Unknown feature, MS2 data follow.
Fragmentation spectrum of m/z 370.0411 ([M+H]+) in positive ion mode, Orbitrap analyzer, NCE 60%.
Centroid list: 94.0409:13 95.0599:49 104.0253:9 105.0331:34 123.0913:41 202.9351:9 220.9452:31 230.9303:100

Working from [M+H]+: M = 370.0411 - 1.0073 = 369.0338 Da.
Allowing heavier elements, C14H16IN3O fits at 0.0 ppm (RDBE 8).
Explained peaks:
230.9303 C7H4IO+, loss of C7H13N3
202.9351 C6H4I+, loss of C8H13N3O
123.0913 C7H11N2+, loss of C7H6INO
105.0331 C7H5O+, loss of C7H12IN3; benzoyl
95.0599 C5H7N2+, loss of C9H10INO
Substructures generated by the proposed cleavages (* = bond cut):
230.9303 *C(=O)c1cccc(I)c1
202.9351 *c1cccc(I)c1
123.0913 *c1c(C)nn(CC)c1C
105.0331 *C(=O)c1cccc(*)c1
Our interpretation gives N-(1-ethyl-3,5-dimethyl-1H-pyrazol-4-yl)-3-iodobenzamide (C14H16IN3O): CCn1nc(C)c(NC(=O)c2cccc(I)c2)c1C
